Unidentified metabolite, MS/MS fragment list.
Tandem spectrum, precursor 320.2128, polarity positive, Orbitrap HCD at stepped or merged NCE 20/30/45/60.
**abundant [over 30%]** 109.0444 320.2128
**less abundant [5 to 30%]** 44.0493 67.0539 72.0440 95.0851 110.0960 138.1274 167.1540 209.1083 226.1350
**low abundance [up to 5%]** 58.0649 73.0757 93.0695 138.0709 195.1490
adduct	[M+H]+
neutral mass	319.2060
precursor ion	C18H27FN3O+
fragments	109.0444 C7H6F+; 95.0851 C7H11+; 72.0440 C3H6NO+
diagnostic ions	109.0444 = fluorobenzyl
formula	C18H26FN3O
rdbe	7
groups	amide; secondary amine; tertiary amine; benzene ring; piperazine; aryl fluoride
smiles	c1(F)ccc(CNC(=O)CN2CCNCC23CCCCC3)cc1
